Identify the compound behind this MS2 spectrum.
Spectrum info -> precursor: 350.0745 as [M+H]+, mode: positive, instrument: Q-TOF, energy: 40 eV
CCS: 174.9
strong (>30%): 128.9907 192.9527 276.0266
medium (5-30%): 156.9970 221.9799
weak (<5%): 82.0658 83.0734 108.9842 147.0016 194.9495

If [M+H]+ is correct, the neutral compound is 350.0745 - 1.0073 = 349.0672 Da.
Elemental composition C13H17ClFN3O3S (+2.6 ppm, RDBE 6), picked from 108 formulas within 10 ppm.
With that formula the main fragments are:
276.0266 C11H12ClFNO2S+, loss of C2H6N2O
221.9799 C7H6ClFNO2S+, loss of C6H12N2O
192.9527 C6H3ClFO2S+, loss of C7H15N3O
128.9907 C6H3ClF+, loss of C7H15N3O3S
83.0734 C5H9N+, loss of C8H9ClFN2O3S
Fragmentation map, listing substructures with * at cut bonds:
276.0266 *C1CCCN(S(=O)(=O)c2ccc(F)c(Cl)c2)C1
192.9527 *S(=O)(=O)c1ccc(F)c(Cl)c1
128.9907 *c1ccc(F)c(Cl)c1
83.0734 *C1CCCN(*)C1
This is 1-[1-(3-chloro-4-fluorobenzenesulfonyl)piperidin-3-yl]-3-methylurea (C13H17ClFN3O3S): C1(NC(=O)NC)CCCN(S(=O)(=O)c2ccc(F)c(Cl)c2)C1
